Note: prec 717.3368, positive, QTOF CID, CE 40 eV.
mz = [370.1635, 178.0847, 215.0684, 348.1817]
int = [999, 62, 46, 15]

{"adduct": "[2M+Na]+", "formula": "C19H25NO5", "fragments": "370.1635 C19H25NNaO5+, 178.0847 C8H13NNaO2+", "groups": "carboxylic acid; amide; benzene ring", "smiles": "O=C(O)CCN(C(=O)COc1ccc2c(c1)CCC2)C1CCOCC1"}
